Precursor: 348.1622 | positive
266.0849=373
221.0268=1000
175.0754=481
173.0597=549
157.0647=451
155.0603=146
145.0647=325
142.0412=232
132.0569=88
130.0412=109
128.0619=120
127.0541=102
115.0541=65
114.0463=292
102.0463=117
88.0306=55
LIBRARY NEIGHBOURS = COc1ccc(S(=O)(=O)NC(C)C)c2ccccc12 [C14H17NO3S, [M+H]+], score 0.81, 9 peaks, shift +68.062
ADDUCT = [M+H]+
FORMULA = C19H25NO3S
SMILES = CCN(C1CCCCC1)S(=O)(=O)c1ccc(OC)c2ccccc12
INSTRUMENT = Orbitrap ID-X, MSn scans merged into one pseudo-MS2
COLLISION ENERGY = NCE 15/20/40/60 merged
